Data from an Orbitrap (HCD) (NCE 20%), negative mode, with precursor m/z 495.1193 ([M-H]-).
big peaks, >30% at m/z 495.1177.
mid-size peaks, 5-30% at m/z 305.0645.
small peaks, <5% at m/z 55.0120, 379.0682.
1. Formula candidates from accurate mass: C18H18F2N8O7 (-0.2 ppm), C24H16F4N6O2 (-1.0 ppm), C22H26Cl2N4O5 (-2.9 ppm), C20H26FN6O2PS2 (-2.9 ppm); 237 CHNOPSFCl formulas within 5 ppm
2. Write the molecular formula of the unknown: C24H16F4N6O2
3. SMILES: n1c(C(N)=O)cc(C(=O)Nc2c(C(F)(F)F)nn(Cc3ccc(C#N)cc3)c2C)c2ccc(F)cc12
